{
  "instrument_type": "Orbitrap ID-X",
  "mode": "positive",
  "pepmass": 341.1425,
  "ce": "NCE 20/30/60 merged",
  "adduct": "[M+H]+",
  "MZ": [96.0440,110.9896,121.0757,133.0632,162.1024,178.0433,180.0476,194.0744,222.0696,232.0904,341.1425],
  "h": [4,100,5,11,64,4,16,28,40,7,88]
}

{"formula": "C18H20N4OS", "name": "3-{2-PROPYL-3H-IMIDAZO[4,5-B]PYRIDIN-3-YL}-1-(THIOPHENE-3-CARBONYL)PYRROLIDINE", "smiles": "CCCc1nc2cccnc2n1C1CCN(C(=O)c2ccsc2)C1"}
